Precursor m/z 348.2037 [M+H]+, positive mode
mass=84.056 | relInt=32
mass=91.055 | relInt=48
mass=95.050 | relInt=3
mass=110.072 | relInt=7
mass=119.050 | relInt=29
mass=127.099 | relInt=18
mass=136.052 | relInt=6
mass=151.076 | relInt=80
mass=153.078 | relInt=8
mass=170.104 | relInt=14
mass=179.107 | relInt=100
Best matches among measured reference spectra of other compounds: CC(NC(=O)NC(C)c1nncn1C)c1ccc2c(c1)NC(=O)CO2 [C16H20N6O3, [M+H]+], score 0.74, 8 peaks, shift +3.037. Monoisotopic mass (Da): 347.1957. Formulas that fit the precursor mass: C17H25N5O3 (+2.0 ppm), C16H30ClN3O3 (-3.3 ppm), C15H22FN9 (-5.2 ppm); 24 CHNOPSFCl formulas within 10 ppm. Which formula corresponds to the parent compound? C17H25N5O3. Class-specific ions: 91.055 = benzyl/tropylium. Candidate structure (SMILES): CCOc1ccc(C(C)NC(=O)NC(C)c2nncn2C)cc1OC. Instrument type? Bruker timsTOF Pro 2. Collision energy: stepped 20/40/60 eV. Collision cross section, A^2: 179.0.
